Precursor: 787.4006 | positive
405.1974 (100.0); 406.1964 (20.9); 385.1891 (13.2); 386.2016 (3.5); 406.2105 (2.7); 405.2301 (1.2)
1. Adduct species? [2M+Na]+
2. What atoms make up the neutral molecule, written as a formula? C20H28F2N2O3
3. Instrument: Bruker timsTOF Pro 2
4. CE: 60 eV
5. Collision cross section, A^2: 259.8
